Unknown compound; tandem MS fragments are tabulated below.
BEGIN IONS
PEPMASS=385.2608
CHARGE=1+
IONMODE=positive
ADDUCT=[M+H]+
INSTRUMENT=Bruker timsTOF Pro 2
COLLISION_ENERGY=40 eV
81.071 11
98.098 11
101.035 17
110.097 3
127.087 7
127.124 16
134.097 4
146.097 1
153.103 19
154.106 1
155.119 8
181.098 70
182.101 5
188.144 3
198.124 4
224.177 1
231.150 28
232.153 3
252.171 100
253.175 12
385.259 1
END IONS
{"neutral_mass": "384.2525", "fragments": "252.171 C13H22N3O2+; 231.150 C14H19N2O+; 181.098 C9H13N2O2+; 153.103 C8H13N2O+; 101.035 C3H5N2O2+", "formula": "C22H32N4O2", "rdbe": "9", "smiles": "CCC(CNC(=O)N1CC(=O)NC2CCCCC21)N1CCc2ccccc2C1", "name": "3-oxo-N-[2-(1,2,3,4-tetrahydroisoquinolin-2-yl)butyl]-decahydroquinoxaline-1-carboxamide"}
